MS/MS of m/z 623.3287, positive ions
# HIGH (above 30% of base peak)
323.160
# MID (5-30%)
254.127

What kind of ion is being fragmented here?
[2M+Na]+
Molecular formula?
C15H20N6O
Main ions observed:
323.160 C15H20N6NaO+, 254.127 C13H17N3NaO+
Give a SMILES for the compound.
O=C(c1cn2c(n1)CCCC2)N1CCCC1Cn1ccnn1
Which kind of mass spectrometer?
Bruker timsTOF Pro 2
Energy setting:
40 eV
Collision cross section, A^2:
240.6
